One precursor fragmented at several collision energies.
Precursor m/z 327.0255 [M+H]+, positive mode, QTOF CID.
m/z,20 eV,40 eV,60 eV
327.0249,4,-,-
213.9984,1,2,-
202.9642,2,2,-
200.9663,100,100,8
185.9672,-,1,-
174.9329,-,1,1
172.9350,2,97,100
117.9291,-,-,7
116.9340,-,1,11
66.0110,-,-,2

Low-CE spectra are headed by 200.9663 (C6H6BrN2O+); high-CE spectra are headed by 172.9350 (C4H2BrN2O+).
1. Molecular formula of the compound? C12H12BrFN4O
2. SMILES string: CCn1cc(Br)c(C(=O)N(C)c2ncccc2F)n1
